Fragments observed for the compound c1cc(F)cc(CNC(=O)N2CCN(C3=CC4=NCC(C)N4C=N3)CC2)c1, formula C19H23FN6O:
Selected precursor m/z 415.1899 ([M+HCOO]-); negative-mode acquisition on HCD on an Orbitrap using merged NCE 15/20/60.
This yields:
peak_mz & height & label \\
44.998 & 999 &  \\
218.140 & 61 & C11H16N5- \\
369.183 & 59 & C19H22FN6O- \\
